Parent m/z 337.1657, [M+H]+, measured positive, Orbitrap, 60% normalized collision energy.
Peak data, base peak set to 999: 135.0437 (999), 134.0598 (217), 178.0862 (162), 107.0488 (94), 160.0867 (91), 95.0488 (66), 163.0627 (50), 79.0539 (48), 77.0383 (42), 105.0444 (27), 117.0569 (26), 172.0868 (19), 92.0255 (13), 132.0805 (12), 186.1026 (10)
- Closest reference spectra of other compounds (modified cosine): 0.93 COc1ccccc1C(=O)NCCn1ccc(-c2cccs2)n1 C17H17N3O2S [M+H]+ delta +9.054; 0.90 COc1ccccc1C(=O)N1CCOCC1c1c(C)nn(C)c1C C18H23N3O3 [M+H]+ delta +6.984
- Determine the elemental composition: C19H20N4O2
- Functional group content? amide; methoxy; benzene ring; pyridine; pyrazole
- SMILES: COc1ccccc1C(=O)NCCn1nc(-c2cccnc2)cc1C
